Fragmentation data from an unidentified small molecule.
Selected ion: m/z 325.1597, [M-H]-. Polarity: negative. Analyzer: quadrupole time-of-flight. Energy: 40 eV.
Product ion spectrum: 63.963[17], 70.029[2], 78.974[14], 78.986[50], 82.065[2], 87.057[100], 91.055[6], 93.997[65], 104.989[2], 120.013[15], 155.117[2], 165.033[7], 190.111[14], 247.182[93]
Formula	C16H26N2O3S
Rdbe	5
Groups	amide, sulfonamide, benzene ring
Smiles	Cc1ccccc1C(CC(C)C)NC(=O)C(C)NS(C)(=O)=O
